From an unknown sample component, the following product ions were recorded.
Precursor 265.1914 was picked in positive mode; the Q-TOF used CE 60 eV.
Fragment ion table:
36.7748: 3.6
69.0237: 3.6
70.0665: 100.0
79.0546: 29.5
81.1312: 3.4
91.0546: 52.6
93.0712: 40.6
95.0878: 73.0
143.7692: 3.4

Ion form [M+H-H2O]+; neutral M computed as 265.1914 + 17.0033 = 282.1947.
11 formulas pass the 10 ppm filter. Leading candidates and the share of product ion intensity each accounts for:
C8H26N8OS -1.2 ppm, 32%
C15H26N2O3 +1.2 ppm, 72%
C12H27FN2O4 -2.8 ppm, 45%
C10H27ClN6O +4.3 ppm, 32%
C8H23FN8O2 +6.7 ppm, 45%
Formula C15H26N2O3 matches the most product ion signal (+1.2 ppm, 4 rings plus double bonds).
With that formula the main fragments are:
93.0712 C7H9+, loss of C8H16N2O2
79.0546 C6H7+, loss of C9H18N2O2
70.0665 C4H8N+, loss of C11H17NO2; pyrrolinium (proline/pyrrolidine immonium)
It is 2-(1-hydroxycyclohexyl)-N-(1-propanoylpyrrolidin-3-yl)acetamide, C15H26N2O3; SMILES string CCC(=O)N1CCC(NC(=O)CC2(O)CCCCC2)C1.
